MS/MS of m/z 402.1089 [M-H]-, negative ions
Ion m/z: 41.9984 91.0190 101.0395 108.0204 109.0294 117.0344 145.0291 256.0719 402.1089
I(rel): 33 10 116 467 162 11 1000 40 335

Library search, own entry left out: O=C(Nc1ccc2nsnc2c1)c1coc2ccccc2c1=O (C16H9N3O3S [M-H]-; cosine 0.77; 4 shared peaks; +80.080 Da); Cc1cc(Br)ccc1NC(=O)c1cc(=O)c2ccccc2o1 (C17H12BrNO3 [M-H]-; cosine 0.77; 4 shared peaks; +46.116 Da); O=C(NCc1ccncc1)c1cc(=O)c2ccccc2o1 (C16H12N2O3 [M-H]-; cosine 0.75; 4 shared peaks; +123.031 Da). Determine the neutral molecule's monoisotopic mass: 403.1168. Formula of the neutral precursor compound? C22H17N3O5. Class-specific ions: 41.9984 = cyanate. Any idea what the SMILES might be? O=C(Nc1cnn(CC2COc3ccccc3O2)c1)c1cc(=O)c2ccccc2o1. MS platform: Orbitrap ID-X, MSn scans merged into one pseudo-MS2. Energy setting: NCE 20/30/40/60 merged.
